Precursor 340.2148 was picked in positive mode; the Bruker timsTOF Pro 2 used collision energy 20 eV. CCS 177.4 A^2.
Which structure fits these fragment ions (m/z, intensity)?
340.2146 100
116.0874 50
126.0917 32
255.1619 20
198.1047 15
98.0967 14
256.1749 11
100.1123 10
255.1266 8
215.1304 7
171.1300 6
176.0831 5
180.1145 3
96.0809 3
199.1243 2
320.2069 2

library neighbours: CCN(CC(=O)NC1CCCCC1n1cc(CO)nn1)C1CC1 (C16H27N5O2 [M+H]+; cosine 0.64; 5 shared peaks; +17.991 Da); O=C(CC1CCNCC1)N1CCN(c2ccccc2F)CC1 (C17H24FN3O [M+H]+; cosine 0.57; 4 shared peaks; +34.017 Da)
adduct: [M+H]+
formula: C16H26FN5O2
fragments: 198.1047 C9H13FN3O+; 126.0917 C7H12NO+; 116.0874 C6H11FN+; 100.1123 C6H14N+; 98.0967 C6H12N+
smiles: CCN(CC(=O)NCC1CC(F)CN1Cc1noc(C)n1)C1CC1
